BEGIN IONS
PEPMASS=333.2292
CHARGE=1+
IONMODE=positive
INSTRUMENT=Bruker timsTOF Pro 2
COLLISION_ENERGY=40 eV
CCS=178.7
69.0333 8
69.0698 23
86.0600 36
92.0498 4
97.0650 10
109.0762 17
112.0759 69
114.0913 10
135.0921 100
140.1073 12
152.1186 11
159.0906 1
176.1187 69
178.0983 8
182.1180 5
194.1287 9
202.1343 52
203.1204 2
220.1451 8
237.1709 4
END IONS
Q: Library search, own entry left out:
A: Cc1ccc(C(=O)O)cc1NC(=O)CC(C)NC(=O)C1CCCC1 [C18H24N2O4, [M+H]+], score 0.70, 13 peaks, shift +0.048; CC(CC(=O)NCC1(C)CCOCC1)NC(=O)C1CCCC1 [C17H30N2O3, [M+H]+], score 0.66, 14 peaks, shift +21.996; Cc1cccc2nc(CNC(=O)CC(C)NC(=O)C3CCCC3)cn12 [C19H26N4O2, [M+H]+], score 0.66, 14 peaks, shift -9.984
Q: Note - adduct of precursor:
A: [M+H]+
Q: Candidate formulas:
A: C18H28N4O2 (+2.1 ppm), C16H33N2O3P (-2.9 ppm), C18H36OS2 (+3.5 ppm), C13H29ClN8 (+4.7 ppm), C17H32O6 (+6.1 ppm); 14 CHNOPSFCl formulas within 10 ppm
Q: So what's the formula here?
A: C18H28N4O2
Q: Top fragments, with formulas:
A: 176.1187 C10H14N3+; 135.0921 C8H11N2+; 112.0759 C6H10NO+
Q: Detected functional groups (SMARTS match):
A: amide; pyridine
Q: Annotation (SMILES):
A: Cc1cccc(NCCNC(=O)CC(C)NC(=O)C2CCCC2)n1
